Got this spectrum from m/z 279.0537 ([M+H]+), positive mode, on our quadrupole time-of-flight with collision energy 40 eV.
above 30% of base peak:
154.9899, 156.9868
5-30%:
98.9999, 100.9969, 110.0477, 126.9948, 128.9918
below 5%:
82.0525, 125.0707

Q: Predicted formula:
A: C13H11ClN2O3
Q: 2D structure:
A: COc1ncccc1NC(=O)c1ccc(O)c(Cl)c1
